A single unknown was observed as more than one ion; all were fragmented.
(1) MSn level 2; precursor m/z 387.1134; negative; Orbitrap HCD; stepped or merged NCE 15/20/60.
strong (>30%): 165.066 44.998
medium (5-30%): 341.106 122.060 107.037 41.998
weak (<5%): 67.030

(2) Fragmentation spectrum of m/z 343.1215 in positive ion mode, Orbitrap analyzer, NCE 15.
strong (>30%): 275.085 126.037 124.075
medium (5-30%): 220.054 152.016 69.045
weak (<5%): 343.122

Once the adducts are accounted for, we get 342.1152 from 387.1134 as [M+HCOO]-, 342.1142 from 343.1215 as [M+H]+.
Question: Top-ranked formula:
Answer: C17H18N4O2S
Question: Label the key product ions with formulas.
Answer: from the [M+H]+ precursor, 275.085 C14H15N2O2S+, 220.054 C10H10N3OS+, 152.016 C7H6NOS+, 126.037 C6H8NS+, 124.075 C7H10NO+
Question: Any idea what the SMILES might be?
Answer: O=C(NCC(c1cccs1)n1cccn1)Nc1ccccc1OC
